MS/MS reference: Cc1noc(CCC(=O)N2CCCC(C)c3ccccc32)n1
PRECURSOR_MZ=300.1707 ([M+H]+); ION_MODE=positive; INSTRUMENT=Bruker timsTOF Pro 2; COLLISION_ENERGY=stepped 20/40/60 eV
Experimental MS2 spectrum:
{"moz": [68.0498,83.0243,94.0657,106.0658,118.0657,120.0815,128.0504,132.0449,132.0817,139.0511,146.0608,162.1285,244.1339,300.1712],
 "i": [4,2,3,6,2,13,7,2,3,67,4,20,4,100]}
Ion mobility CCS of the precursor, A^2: 170.8
